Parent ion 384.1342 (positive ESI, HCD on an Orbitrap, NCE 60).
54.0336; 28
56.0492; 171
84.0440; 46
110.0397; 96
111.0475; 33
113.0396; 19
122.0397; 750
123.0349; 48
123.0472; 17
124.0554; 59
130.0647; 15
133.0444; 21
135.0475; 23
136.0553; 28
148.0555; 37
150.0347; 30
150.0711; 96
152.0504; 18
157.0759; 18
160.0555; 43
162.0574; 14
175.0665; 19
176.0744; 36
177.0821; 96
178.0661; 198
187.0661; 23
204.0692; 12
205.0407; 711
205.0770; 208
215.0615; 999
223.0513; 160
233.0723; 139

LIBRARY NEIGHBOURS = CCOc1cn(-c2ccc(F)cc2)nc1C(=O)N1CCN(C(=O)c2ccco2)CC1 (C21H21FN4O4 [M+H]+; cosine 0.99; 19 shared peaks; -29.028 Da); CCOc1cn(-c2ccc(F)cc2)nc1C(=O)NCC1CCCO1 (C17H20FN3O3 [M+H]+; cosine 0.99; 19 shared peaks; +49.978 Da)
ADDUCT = [M+H]+
FORMULA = C20H18FN3O4
SMILES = CCOc1cn(-c2ccc(F)cc2)nc1C(=O)Nc1ccc2c(c1)OCCO2
